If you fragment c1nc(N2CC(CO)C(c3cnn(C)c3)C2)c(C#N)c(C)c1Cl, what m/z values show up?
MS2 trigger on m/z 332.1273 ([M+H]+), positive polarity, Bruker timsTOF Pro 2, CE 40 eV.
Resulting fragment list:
180.033 100
135.092 11
153.103 10
95.061 9
153.022 9
147.092 6
83.061 6
121.077 5
